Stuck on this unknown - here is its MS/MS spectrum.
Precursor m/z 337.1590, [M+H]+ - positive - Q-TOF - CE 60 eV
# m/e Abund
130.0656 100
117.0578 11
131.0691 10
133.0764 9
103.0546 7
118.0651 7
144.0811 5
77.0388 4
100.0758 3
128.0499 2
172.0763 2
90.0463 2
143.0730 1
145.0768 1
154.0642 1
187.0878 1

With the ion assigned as [M+H]+, the free molecule has mass 337.1590 - 1.0073 = 336.1517.
Note: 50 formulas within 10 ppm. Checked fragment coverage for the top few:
C15H18F2N6O +2.1 ppm, 100%
C17H24N2O3S +2.9 ppm, 100%
C18H17FN6 +5.5 ppm, 94%
Both C17H24N2O3S and C15H18F2N6O annotate the same product ions, yet the formula is C17H24N2O3S (+2.9 ppm, RDBE 7).
Which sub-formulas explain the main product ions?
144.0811 C10H10N+, loss of C7H15NO3S
130.0656 C9H8N+, loss of C8H17NO3S
118.0651 C8H8N+, loss of C9H17NO3S
117.0578 C8H7N+, loss of C9H18NO3S
100.0758 C5H10NO+, loss of C12H15NO2S
77.0388 C6H5+, loss of C11H20N2O3S; phenyl
Identified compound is 3-(1H-indol-1-yl)-N-[2-(2-methylpropane-2-sulfonyl)ethyl]propanamide; C17H24N2O3S; CC(C)(C)S(=O)(=O)CCNC(=O)CCn1ccc2ccccc21
